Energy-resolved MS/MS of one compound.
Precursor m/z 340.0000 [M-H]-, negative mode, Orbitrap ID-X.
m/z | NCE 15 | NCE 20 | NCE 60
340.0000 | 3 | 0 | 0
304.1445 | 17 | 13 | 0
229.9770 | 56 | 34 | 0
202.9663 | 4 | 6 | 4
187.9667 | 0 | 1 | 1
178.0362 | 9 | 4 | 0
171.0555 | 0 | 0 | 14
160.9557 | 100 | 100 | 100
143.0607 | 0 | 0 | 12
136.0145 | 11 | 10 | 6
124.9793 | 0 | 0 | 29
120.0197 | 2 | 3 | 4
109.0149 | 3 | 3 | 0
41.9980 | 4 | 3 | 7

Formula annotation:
C12H9Cl2N5O3
Can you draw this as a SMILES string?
CC(Oc1ccc(Cl)cc1Cl)c1nc(-c2nonc2N)no1
